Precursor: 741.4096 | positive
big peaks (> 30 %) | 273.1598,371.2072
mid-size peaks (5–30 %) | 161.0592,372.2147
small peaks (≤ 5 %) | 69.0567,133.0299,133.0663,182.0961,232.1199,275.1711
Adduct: [2M+H]+
Formula: C20H26N4O3
Fragments: 371.2072 C20H27N4O3+; 273.1598 C16H21N2O2+; 161.0592 C10H9O2+
Smiles: C1CN(C(=O)c2ccccc2OCC=C)CCN1C(C)c1nc(CC)no1
Instrument: Bruker timsTOF Pro 2
Collision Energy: stepped 20/40/60 eV
Ccs: 275.9
